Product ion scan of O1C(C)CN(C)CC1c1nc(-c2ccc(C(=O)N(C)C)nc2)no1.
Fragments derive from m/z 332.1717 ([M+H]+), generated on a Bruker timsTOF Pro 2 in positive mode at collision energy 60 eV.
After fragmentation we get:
80.0506,10
84.0820,23
86.0976,60
91.0302,30
105.0458,23
114.0920,19
118.0410,100
136.0519,10
